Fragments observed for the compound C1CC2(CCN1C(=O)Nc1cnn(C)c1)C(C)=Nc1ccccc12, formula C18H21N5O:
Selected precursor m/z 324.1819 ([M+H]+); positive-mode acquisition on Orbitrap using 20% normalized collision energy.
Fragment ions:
141.077 76 C5H9N4O+
158.096 98 C11H12N+
167.093 148 C7H11N4O+
172.112 157 C12H14N+
184.112 999 C13H14N+
201.139 170 C13H17N2+
227.118 903 C14H15N2O+
324.182 121 C18H22N5O+
